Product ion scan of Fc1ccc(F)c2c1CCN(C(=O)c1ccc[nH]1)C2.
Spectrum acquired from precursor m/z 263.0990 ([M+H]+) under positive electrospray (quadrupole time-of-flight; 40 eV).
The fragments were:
# Intense (over 30%)
94.0290 [C5H4NO+]; 153.0516 [C9H7F2+]; 178.0468 [C10H6F2N+]; 133.0453 [C9H6F+]; 127.0360 [C7H5F2+]; 151.0358 [C9H5F2+]
# Moderate (5 to 30%)
170.0777 [C9H10F2N+]; 148.0560 [C9H7FN+]; 196.0573 [C10H8F2NO+]; 158.0406 [C10H5FN+]; 169.0460; 141.0512 [C8H7F2+]; 181.0336 [C9H5F2NO+]; 66.0339 [C4H4N+]
